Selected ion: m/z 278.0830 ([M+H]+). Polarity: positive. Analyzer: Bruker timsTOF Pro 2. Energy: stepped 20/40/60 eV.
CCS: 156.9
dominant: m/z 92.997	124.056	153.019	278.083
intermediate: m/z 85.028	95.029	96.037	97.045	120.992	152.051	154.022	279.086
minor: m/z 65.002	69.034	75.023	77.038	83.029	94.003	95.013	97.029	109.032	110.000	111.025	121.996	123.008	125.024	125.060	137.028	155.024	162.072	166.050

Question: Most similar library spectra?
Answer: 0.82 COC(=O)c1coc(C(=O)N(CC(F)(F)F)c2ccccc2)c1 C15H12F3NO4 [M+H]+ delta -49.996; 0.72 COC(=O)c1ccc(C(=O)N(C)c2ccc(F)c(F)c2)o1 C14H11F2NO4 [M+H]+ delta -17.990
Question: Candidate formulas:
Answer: C6H14ClF2N5O3 (+1.4 ppm), C9H16ClN5OS (-2.5 ppm), C14H12FNO4 (+2.5 ppm), C12H12ClN5O (+9.7 ppm); 33 CHNOPSFCl formulas within 10 ppm
Question: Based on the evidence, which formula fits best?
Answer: C14H12FNO4
Question: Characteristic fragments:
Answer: 77.038 = phenyl
Question: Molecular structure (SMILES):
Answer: COC(=O)c1coc(C(=O)N(C)c2ccc(F)cc2)c1
